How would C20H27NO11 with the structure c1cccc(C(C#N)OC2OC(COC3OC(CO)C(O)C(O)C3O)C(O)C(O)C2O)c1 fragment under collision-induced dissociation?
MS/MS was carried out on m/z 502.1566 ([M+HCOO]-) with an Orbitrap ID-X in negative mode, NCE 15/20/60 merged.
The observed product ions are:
{"moz": [59.0135, 71.0135, 85.0292, 89.0242, 101.0242, 113.0243, 119.0349, 125.0243, 179.0560, 221.0660, 323.0966, 456.1490],
 "ab": [68, 44, 14, 15, 20, 13, 11, 9, 18, 11, 100, 62]}
